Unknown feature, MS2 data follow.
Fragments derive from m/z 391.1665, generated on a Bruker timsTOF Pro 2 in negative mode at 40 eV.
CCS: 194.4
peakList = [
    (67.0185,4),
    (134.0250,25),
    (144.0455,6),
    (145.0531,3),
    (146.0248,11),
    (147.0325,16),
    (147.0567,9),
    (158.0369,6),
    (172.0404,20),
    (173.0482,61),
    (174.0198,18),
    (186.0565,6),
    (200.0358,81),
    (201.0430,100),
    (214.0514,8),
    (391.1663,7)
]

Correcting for [M-H]-, the parent compound comes out at 391.1665 + 1.0073 = 392.1738 Da.
Formula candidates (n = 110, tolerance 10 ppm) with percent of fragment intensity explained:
C23H24N2O4 +0.4 ppm, 100%
C16H24N8O2S -1.3 ppm, 100%
C20H25FN2O5 -2.5 ppm, 100%
C18H25ClN6O2 +2.6 ppm, 100%
C17H25N6O3P +3.1 ppm, 100%
Parsimony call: C23H24N2O4 (+0.4 ppm, RDBE 13) beats C16H24N8O2S, which covers the fragments equally but needs more heteroatom kinds.
MS2 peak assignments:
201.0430 C11H7NO3-, loss of C12H16NO
200.0358 C11H6NO3-, loss of C12H17NO
174.0198 C9H4NO3-, loss of C14H19NO
173.0482 C10H7NO2-, loss of C13H16NO2
172.0404 C10H6NO2-, loss of C13H17NO2
147.0325 C8H5NO2-, loss of C15H18NO2
134.0250 C7H4NO2-, loss of C16H19NO2
Identity: N-(3-{[methyl(2-phenylpropan-2-yl)carbamoyl]methoxy}phenyl)furan-2-carboxamide, C23H24N2O4, structure CN(C(=O)COc1cccc(NC(=O)c2ccco2)c1)C(C)(C)c1ccccc1.
